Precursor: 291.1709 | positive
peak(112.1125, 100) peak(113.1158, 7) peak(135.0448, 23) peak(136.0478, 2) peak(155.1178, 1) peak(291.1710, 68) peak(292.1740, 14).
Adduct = [M+H]+
Candidate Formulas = C16H22N2O3 (+2.0 ppm), C14H27O4P (-3.7 ppm), C9H19FN8O2 (+7.3 ppm); 14 CHNOPSFCl formulas within 10 ppm
Formula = C16H22N2O3
Fragments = 135.0448 C8H7O2+; 112.1125 C7H14N+
Diagnostic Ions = 135.0448 = methylenedioxybenzyl or methoxybenzoyl
Smiles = CC(C(=O)NCc1ccc2c(c1)OCO2)N1CCCCC1
Instrument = Bruker timsTOF Pro 2
Collision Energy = 20 eV
Ccs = 173.3
